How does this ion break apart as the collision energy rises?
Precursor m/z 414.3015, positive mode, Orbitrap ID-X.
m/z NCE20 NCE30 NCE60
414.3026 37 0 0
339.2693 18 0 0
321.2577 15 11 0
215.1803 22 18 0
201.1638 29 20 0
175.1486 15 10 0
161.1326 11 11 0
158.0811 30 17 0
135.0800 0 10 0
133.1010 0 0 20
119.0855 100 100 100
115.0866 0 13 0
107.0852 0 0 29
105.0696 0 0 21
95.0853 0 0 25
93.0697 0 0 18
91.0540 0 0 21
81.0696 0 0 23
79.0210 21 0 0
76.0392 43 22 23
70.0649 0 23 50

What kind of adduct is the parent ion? [M+H-2H2O]+. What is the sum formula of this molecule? C26H43NO5. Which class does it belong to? Bile acids, alcohols and derivatives. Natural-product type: Terpenoids; Steroids. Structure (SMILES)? CC(CCC(=O)NCC(=O)O)C1CCC2C3C(O)CC4CC(O)CCC4(C)C3CCC12C.
